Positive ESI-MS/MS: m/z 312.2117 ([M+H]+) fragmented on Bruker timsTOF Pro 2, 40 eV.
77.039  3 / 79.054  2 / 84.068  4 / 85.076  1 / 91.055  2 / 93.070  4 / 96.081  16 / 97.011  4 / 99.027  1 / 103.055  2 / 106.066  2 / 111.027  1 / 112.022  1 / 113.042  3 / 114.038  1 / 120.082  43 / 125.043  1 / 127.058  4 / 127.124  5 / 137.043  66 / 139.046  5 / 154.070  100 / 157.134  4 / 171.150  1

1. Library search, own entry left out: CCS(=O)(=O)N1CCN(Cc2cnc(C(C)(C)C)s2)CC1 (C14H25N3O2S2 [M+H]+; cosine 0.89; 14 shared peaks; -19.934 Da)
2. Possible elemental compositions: C11H24F3N7 (-0.3 ppm), C13H30FN3O2S (+0.5 ppm), C16H29N3OS (+4.1 ppm), C13H27F2N3O3 (+7.6 ppm); 14 CHNOPSFCl formulas within 10 ppm
3. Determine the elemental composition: C16H29N3OS
4. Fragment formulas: 154.070 C8H12NS+; 137.043 C8H9S+; 127.124 C7H15N2+; 120.082 C8H10N+; 96.081 C6H10N+
5. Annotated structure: C(O)C(CC)N1CCN(Cc2cnc(C(C)(C)C)s2)CC1
